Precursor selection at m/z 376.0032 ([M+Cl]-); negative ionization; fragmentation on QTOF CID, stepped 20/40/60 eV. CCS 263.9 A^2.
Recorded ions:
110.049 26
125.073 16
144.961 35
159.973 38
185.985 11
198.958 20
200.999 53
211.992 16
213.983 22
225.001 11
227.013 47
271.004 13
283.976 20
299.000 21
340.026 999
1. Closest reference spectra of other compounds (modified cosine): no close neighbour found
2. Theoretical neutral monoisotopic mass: 341.0334
3. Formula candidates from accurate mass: C14H13Cl2N3O3 (+1.2 ppm), C9H19Cl2F2N3S2 (-8.1 ppm), C12H12Cl2F3N3O (+8.3 ppm); 114 CHNOPSFCl formulas within 10 ppm
4. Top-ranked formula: C14H13Cl2N3O3
5. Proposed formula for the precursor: C14H13Cl3N3O3-
6. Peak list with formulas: 340.026 C14H12Cl2N3O3-; 200.999 C8H7Cl2N2-; 159.973 C6H4Cl2N-; 144.961 C6H3Cl2-
7. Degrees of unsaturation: 9
8. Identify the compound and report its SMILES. Cc1noc(C)c1N(C)C(=O)C(=O)Nc1ccc(Cl)c(Cl)c1
9. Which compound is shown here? N'-(3,4-dichlorophenyl)-N-(3,5-dimethyl-1,2-oxazol-4-yl)-N-methylethanediamide
